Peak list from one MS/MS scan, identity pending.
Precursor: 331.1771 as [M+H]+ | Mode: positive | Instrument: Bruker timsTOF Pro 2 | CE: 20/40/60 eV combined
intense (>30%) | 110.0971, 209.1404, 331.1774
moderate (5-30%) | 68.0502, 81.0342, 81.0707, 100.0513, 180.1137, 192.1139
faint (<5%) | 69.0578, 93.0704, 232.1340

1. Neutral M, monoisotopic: 330.1692
2. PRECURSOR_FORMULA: C17H23N4O3+
3. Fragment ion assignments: 209.1404 C10H17N4O+; 110.0971 C7H12N+; 100.0513 C3H6N3O+
4. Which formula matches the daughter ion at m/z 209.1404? C10H17N4O+
5. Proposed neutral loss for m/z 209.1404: C7H6O2
6. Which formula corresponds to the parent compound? C17H22N4O3
7. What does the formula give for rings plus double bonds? 9
8. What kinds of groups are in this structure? amide, pyrrolidine, furan
9. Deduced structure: Cn1c(C2C(C3CC3)CCN2C(=O)CCc2ccco2)n[nH]c1=O
10. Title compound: 3-{3-cyclopropyl-1-[3-(furan-2-yl)propanoyl]pyrrolidin-2-yl}-4-methyl-4,5-dihydro-1H-1,2,4-triazol-5-one
